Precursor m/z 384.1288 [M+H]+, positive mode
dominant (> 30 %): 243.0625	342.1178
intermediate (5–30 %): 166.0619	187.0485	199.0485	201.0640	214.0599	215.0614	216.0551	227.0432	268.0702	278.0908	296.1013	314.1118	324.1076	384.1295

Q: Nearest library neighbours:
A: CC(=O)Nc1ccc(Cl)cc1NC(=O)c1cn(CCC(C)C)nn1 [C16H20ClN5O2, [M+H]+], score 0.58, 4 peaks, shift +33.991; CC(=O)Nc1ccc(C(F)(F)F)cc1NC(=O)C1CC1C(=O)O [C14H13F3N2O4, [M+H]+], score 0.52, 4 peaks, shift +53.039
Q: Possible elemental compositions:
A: C16H16F3N5O3 (+2.6 ppm), C12H23Cl2N7O3 (-6.3 ppm), C8H24Cl2FN9OS (+7.7 ppm), C14H16ClF2N9 (+7.8 ppm); 120 CHNOPSFCl formulas within 10 ppm
Q: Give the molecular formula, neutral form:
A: C16H16F3N5O3
Q: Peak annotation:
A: 342.1178 C14H15F3N5O2+, 324.1076 C14H13F3N5O+, 187.0485 C8H6F3N2+
Q: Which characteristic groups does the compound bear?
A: amide, benzene ring, trifluoromethyl
Q: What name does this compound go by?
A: N-[2-acetamido-5-(trifluoromethyl)phenyl]-1-(oxolan-3-yl)-1H-1,2,3-triazole-4-carboxamide
Q: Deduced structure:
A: CC(=O)Nc1ccc(C(F)(F)F)cc1NC(=O)c1cn(C2CCOC2)nn1
Q: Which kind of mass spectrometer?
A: Bruker timsTOF Pro 2
Q: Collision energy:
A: 20/40/60 eV combined
Q: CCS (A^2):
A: 181.3
